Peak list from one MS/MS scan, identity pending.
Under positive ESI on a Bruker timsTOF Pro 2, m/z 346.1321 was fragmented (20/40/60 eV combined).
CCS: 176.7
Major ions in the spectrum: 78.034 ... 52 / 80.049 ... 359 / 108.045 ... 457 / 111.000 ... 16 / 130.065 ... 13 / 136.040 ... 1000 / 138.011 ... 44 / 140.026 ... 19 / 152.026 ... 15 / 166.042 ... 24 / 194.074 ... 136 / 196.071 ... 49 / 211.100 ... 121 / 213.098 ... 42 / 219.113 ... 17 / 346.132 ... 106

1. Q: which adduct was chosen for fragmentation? [M+H]+
2. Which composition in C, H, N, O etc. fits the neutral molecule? C18H20ClN3O2
3. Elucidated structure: O=C(Cn1ccccc1=O)NC1CCCN(c2ccccc2Cl)C1
